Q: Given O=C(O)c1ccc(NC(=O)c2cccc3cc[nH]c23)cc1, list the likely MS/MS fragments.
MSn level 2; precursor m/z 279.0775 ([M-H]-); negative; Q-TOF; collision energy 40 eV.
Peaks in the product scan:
92.0511 99 C6H6N-
93.0342 2 C6H5O-
115.0428 4 C8H5N-
116.0512 100 C8H6N-
118.0304 5 C7H4NO-
136.0403 19 C7H6NO2-
141.0455 3 C9H5N2-
159.0566 2 C9H7N2O-
192.0825 7
218.0619 2 C15H8NO-
235.0879 8 C15H11N2O-
CCS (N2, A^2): 161.9
